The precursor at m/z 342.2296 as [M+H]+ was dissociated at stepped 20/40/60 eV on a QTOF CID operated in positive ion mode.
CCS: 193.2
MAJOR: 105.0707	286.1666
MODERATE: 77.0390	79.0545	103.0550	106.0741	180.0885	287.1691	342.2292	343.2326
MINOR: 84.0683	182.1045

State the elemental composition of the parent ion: C19H28N5O+. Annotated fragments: 286.1666 C15H20N5O+; 180.0885 C7H10N5O+; 105.0707 C8H9+; 79.0545 C6H7+; 77.0390 C6H5+. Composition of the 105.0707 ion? C8H9+. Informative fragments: 77.0390 = phenyl. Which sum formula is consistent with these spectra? C19H27N5O. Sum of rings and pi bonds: 9. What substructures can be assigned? amide; tertiary amine; benzene ring; piperazine. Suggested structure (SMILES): Cc1ccccc1CN1CCN(C(=O)c2ncn(C(C)(C)C)n2)CC1.
